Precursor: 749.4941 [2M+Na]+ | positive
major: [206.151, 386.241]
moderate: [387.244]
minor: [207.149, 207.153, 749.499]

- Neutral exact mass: 363.2522
- What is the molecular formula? C20H33N3O3
- rdbe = 6
- Structure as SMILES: CN(C)C(CNC(=O)N1CCCCC1C1CCCCC1O)c1ccco1
- Instrument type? Bruker timsTOF Pro 2
- Collision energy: stepped 20/40/60 eV
- Collision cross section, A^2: 273.4
